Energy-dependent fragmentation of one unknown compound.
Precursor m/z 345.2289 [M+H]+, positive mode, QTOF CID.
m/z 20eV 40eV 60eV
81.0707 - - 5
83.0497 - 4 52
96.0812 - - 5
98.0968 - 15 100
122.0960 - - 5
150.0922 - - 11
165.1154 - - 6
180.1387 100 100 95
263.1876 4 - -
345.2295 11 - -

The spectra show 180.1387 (C11H18NO+) as the strongest signal at low energy, with 98.0968 (C6H12N+) taking its place at high energy.
Interpreted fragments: 180.1387 C11H18NO+; 150.0922 C9H12NO+; 98.0968 C6H12N+; 83.0497 C5H7O+. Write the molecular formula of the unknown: C19H28N4O2. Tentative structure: CC1CC1C(=O)Nc1cnn(CC2CCCCN2C(=O)C2CC2C)c1.
